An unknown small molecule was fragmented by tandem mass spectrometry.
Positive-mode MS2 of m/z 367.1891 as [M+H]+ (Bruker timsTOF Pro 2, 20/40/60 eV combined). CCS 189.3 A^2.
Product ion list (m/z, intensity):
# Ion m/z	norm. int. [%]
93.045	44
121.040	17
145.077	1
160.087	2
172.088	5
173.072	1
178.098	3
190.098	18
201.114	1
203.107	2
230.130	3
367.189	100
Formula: C19H22N6O2
Smiles: Cc1cnc(C(=O)N2CCC(N(C(=O)c3cnc(C)cn3)C3CC3)C2)cn1
